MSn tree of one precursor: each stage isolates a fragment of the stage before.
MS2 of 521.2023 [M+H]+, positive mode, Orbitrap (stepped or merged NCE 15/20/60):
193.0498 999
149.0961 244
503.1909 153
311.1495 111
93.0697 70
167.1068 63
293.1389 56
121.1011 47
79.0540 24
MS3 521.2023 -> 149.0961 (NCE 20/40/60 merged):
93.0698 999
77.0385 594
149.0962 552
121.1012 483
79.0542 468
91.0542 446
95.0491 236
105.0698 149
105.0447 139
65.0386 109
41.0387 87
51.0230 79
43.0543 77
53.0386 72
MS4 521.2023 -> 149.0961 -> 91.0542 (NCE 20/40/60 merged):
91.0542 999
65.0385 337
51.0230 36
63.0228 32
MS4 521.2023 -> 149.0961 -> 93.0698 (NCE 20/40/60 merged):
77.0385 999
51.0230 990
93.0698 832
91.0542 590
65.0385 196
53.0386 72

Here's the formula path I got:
C26H33O11+ -(C16H20O10)-> C10H13O+ -(C3H6O)-> C7H7+
C26H33O11+ -(C16H20O10)-> C10H13O+ -(C3H4O)-> C7H9+
Question: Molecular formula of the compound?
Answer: C26H32O11
Question: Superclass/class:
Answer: Lipids and lipid-like molecules / Saccharolipids
Question: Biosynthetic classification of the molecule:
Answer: Polyketides / Chromanes / Chromones
Question: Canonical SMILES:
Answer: Cc1cc(=O)c2c(O)cc(OC3OC(COC(=O)C4=CCC(C(C)(C)O)CC4)C(O)C(O)C3O)cc2o1
Question: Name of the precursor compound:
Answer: cypellocarpin C
Question: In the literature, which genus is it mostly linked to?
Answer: Eucalyptus
